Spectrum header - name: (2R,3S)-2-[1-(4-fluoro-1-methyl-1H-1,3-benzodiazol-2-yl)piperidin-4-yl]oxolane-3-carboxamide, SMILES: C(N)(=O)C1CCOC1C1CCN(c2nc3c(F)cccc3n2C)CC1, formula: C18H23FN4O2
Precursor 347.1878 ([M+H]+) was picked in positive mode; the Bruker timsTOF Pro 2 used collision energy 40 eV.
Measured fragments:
# intense [> 30 %]
178.078 [C9H9FN3+], 330.162 [C18H21FN3O2+], 347.188 [C18H24FN4O2+]
# moderate [5–30 %]
166.078 [C8H9FN3+], 262.136 [C14H17FN3O+]
# faint [≤ 5 %]
165.071, 244.126 [C14H15FN3+], 302.167 [C17H21FN3O+], 304.183 [C17H23FN3O+]
Collision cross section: 176.4
